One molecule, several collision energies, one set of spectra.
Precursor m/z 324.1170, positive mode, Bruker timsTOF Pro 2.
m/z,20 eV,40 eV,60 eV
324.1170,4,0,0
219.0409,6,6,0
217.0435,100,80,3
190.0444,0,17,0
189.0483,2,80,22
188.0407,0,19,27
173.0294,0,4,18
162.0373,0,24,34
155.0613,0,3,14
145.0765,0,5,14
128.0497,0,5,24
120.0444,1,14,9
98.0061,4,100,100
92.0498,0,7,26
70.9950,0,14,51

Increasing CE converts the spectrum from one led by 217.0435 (C11H9N2OS+) to one led by 98.0061 (C4H4NS+).
1. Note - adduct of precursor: [M+H]+
2. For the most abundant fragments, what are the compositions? 217.0435 C11H9N2OS+, 189.0483 C10H9N2S+, 188.0407 C10H8N2S+, 173.0294 C10H7NS+, 145.0765 C9H9N2+, 120.0444 C7H6NO+, 98.0061 C4H4NS+, 92.0498 C6H6N+
3. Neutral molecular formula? C18H17N3OS
4. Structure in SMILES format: CN(C(=O)c1cccc(NCc2cscn2)c1)c1ccccc1
